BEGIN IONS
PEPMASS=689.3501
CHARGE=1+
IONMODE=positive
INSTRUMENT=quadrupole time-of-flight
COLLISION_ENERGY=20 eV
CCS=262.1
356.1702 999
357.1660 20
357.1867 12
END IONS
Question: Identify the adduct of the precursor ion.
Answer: [2M+Na]+
Question: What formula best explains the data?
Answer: C16H23N5O3
Question: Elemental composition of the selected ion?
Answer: C32H46N10NaO6+
